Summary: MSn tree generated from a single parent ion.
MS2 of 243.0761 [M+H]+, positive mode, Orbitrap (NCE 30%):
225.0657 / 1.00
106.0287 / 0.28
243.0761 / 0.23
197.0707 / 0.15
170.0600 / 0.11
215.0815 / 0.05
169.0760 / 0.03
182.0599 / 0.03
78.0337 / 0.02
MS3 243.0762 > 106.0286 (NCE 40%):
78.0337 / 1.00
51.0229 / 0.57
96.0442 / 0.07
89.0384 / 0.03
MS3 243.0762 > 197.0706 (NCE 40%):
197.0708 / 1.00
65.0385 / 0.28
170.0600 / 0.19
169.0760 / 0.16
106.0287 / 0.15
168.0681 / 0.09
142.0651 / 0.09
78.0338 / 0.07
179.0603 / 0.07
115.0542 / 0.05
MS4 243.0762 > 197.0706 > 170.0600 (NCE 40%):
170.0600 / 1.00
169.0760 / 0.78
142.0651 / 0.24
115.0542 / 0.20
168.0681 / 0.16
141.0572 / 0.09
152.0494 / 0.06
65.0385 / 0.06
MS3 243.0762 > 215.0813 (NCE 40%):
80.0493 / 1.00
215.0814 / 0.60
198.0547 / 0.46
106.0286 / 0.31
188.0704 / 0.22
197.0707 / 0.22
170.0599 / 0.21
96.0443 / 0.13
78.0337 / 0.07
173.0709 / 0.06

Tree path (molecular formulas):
C13H11N2O3+ -(C7H7NO2)-> C6H4NO+
C13H11N2O3+ -(CH2O2)-> C12H9N2O+ -(CHN)-> C11H8NO+
C13H11N2O3+ -(CO)-> C12H11N2O2+
1. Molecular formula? C13H10N2O3
2. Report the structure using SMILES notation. O=C(O)c1cccc(NC(=O)c2cccnc2)c1
